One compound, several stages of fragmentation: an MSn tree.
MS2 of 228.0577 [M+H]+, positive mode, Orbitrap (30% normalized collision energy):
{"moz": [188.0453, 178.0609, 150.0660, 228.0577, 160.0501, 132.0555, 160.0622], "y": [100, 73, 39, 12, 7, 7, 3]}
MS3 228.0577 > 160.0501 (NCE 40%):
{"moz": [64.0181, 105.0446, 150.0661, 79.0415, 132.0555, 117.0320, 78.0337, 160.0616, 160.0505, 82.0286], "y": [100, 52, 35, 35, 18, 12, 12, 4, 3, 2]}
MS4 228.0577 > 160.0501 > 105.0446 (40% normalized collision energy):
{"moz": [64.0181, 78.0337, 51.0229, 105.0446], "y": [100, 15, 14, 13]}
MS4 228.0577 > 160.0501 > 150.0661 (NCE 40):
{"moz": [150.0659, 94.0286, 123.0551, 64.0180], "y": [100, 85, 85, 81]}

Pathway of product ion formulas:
C9H8F2N3O2+ -(CH2F2O)-> C8H6N3O+ -(C2HNO)-> C6H5N2+
Question: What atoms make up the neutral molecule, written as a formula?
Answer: C9H7F2N3O2
Question: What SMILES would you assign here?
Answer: Cn1ncc2nc(C(F)F)c(C(=O)O)cc21
